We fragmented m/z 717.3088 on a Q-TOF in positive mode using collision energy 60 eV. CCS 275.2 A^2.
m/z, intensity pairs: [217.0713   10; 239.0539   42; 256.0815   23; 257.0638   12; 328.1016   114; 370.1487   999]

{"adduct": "[2M+Na]+", "formula": "C16H21N5O4", "precursor_ion": "C32H42N10NaO8+", "fragments": "370.1487 C16H21N5NaO4+; 328.1016 C13H15N5NaO4+; 239.0539 C10H8N4NaO2+", "smiles": "CCCOC(=O)CCNC(=O)c1cc(=O)n(-c2nc(C)cc(C)n2)[nH]1"}
